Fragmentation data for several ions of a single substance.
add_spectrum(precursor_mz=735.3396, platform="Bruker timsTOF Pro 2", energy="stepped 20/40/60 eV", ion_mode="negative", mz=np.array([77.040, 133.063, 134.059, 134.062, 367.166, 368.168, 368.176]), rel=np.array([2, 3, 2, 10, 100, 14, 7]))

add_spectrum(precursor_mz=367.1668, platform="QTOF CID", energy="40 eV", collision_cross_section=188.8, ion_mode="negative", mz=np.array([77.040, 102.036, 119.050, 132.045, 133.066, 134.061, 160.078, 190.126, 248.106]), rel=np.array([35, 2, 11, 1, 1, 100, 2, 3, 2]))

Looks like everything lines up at 368.1734 from 735.3396 as [2M-H]-, 368.1741 from 367.1668 as [M-H]- neutral.
What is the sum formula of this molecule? C21H24N2O4
Q: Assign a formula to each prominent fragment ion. from the [2M-H]- precursor, 367.166 C21H23N2O4-, 134.062 C8H8NO-
Candidate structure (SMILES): CN(CC1OCCN(C)C1c1ccccc1)C(=O)c1cccc(C(=O)O)c1
